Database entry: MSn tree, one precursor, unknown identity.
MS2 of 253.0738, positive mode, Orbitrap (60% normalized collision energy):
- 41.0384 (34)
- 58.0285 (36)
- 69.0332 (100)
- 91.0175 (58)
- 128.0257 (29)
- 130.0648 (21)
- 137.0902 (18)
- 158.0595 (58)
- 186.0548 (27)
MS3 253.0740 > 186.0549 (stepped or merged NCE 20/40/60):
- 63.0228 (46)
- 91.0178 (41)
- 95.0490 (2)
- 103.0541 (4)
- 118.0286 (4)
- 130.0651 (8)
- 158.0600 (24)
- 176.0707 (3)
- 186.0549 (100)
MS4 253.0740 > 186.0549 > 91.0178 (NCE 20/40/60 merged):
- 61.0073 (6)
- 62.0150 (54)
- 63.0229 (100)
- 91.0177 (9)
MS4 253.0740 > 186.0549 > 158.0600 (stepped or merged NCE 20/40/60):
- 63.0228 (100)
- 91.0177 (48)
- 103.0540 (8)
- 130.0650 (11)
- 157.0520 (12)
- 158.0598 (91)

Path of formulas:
C12H14ClN2O2+ -(CH6ClN)-> C11H8NO2+ -(CO)-> C10H8NO+
{"adduct": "[M+H]+", "formula": "C12H13ClN2O2", "smiles": "CNC(=O)c1ccc(Cl)c(NC(=O)C2CC2)c1"}
